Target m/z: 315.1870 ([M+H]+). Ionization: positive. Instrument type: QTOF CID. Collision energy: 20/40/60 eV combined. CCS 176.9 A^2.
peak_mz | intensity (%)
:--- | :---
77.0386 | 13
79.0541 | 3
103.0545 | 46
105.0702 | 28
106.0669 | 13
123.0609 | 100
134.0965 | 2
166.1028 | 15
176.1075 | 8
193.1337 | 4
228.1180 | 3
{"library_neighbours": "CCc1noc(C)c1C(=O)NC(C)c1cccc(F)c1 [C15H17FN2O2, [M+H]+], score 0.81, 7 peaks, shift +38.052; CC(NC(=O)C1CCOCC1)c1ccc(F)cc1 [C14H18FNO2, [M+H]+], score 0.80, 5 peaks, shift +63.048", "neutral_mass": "314.1794", "formula": "C19H23FN2O", "precursor_ion": "C19H24FN2O+", "fragments": "193.1337 C11H17N2O+; 176.1075 C11H14NO+; 166.1028 C10H13FN+; 123.0609 C8H8F+; 105.0702 C8H9+; 103.0545 C8H7+; 79.0541 C6H7+; 77.0386 C6H5+", "groups": "amide, primary amine, benzene ring, aryl fluoride", "name": "3-amino-N-ethyl-N-[1-(4-fluorophenyl)ethyl]-3-phenylpropanamide", "smiles": "CCN(C(=O)CC(N)c1ccccc1)C(C)c1ccc(F)cc1"}
